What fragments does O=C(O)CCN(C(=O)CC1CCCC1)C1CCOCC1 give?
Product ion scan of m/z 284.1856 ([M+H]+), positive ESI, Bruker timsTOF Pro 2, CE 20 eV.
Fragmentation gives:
dominant (above 30% of base peak) at m/z 174.1126 [C8H16NO3+].
intermediate (5-30%) at m/z 83.0863 [C6H11+], 114.0919 [C6H12NO+], 266.1756 [C15H24NO3+], 284.1868 [C15H26NO4+].
minor (below 5%) at m/z 90.0551 [C3H8NO2+], 102.0552 [C4H8NO2+], 111.0807 [C7H11O+], 156.1018 [C8H14NO2+].
Ion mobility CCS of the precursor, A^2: 165.8
